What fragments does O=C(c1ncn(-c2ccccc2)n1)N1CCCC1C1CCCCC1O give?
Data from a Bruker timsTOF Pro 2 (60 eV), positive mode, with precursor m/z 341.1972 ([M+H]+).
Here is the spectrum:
mass = [77.0386, 79.0544, 91.0542, 93.0700, 117.0453, 144.0561, 172.0510]
i = [0.14, 0.04, 0.06, 0.04, 0.20, 0.03, 1.00]
CCS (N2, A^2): 183.8
